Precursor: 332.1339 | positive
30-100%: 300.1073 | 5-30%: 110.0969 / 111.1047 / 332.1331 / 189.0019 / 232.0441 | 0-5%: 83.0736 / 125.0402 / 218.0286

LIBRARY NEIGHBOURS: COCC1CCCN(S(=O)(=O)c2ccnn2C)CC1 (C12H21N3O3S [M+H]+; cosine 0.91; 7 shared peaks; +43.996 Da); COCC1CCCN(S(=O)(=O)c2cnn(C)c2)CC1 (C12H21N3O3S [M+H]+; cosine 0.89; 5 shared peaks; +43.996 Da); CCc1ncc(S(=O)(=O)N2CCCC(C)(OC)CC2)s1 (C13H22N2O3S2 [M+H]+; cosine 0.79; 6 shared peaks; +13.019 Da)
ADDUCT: [M+H]+
CANDIDATE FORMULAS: C15H25NO3S2 (-2.9 ppm), C15H22FNO4S (+3.8 ppm), C10H20F3N5O2S (-7.1 ppm); 53 CHNOPSFCl formulas within 10 ppm
FORMULA: C15H22FNO4S
FRAGMENTS: 300.1073 C14H19FNO3S+; 111.1047 C7H13N+; 110.0969 C7H12N+
GROUPS: methoxy; sulfonamide; benzene ring; aryl fluoride
NAME: 1-(4-fluoro-3-methoxybenzenesulfonyl)-3-(methoxymethyl)azepane
SMILES: COCC1CCCCN(S(=O)(=O)c2ccc(F)c(OC)c2)C1
INSTRUMENT: Bruker timsTOF Pro 2
COLLISION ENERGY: 20 eV
CCS: 169.7
